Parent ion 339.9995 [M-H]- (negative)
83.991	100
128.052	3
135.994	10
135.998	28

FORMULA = C13H12ClN3O2S2
SMILES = CCC(NS(=O)(=O)c1cc(Cl)ccc1C#N)c1nccs1
INSTRUMENT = Bruker timsTOF Pro 2
COLLISION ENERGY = 60 eV
CCS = 169.0
